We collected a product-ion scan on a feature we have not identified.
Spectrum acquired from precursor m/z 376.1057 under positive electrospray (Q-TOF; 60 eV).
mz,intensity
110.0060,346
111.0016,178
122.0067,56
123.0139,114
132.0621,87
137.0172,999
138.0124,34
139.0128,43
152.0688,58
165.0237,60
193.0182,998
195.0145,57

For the [M+H]+ case the neutral comes to 376.1057 - 1.0073 = 375.0984 Da.
formula_candidates=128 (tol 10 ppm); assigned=C14H16F3N5O2S; error=+2.0 ppm; rdbe=8
With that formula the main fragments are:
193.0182 C7H5N4OS+, loss of C7H12F3NO
152.0688 C6H9F3N+, loss of C8H8N4O2S
132.0621 C6H8F2N+, loss of C8H9FN4O2S
Cleaved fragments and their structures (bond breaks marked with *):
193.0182 *C(=O)Nc1c[nH]nc1-c1nccs1
152.0688 *N1CCC(*)(C(F)(F)F)CC1
Pretty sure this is COC1(C(F)(F)F)CCN(C(=O)Nc2c[nH]nc2-c2nccs2)CC1 - formula checks out as C14H16F3N5O2S.
